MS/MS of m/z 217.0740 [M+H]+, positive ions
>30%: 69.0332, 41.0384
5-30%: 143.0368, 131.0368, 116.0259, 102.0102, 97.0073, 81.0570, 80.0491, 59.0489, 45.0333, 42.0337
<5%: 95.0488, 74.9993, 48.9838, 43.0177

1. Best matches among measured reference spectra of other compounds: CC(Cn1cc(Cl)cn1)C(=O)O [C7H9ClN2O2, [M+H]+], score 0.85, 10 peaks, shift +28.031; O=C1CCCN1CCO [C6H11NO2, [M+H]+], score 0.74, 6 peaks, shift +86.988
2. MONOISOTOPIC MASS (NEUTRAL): 216.0666
3. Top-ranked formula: C9H13ClN2O2
4. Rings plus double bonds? 4
5. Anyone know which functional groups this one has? carboxylic acid; pyrazole; aryl chloride
6. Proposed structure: Cc1nn(CC(C)C(=O)O)c(C)c1Cl
7. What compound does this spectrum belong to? 3-(4-chloro-3,5-dimethyl-1H-pyrazol-1-yl)-2-methylpropanoic acid
8. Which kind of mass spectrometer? Orbitrap ID-X
9. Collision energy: NCE 60
